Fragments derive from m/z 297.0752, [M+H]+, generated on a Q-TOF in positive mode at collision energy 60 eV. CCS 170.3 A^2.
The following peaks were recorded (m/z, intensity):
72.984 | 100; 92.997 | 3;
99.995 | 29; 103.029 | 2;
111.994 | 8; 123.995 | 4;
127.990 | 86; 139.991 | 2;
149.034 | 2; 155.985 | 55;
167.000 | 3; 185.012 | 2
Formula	C12H13ClN4O3
Smiles	CCOc1ncc(C(=O)NCc2noc(C)n2)cc1Cl
Name	5-chloro-6-ethoxy-N-[(5-methyl-1,2,4-oxadiazol-3-yl)methyl]pyridine-3-carboxamide
